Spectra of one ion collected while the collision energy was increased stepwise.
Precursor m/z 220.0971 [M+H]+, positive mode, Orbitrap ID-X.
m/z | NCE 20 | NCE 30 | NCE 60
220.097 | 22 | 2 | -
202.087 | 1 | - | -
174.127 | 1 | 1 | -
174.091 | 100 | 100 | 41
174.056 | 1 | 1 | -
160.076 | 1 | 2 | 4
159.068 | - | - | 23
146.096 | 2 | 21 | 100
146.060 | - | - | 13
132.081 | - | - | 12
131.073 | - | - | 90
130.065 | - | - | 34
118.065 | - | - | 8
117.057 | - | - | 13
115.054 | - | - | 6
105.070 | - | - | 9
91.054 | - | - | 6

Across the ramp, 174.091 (C11H12NO+) is the base peak at the low end and 146.096 (C10H12N+) at the high end.
Molecular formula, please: C12H13NO3. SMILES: CN1C(=O)CC(C)(C(=O)O)c2ccccc21. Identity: 1,4-dimethyl-2-oxo-1,2,3,4-tetrahydroquinoline-4-carboxylic acid.
